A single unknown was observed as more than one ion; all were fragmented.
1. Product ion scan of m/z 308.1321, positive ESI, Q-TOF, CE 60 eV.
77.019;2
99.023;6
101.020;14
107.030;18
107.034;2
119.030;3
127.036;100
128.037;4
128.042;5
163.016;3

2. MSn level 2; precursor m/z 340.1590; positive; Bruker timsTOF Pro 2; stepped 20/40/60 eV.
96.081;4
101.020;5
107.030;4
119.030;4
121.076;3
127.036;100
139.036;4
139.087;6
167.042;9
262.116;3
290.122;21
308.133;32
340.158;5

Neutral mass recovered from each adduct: 339.1510 from 308.1321 as [M+H-CH3OH]+; 339.1517 from 340.1590 as [M+H]+.
FORMULA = C15H19F2N5O2
FRAGMENTS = from the [M+H-CH3OH]+ precursor, 127.036 C7H5F2+
SMILES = COC1(CO)CCN(c2nnnn2Cc2cc(F)ccc2F)CC1
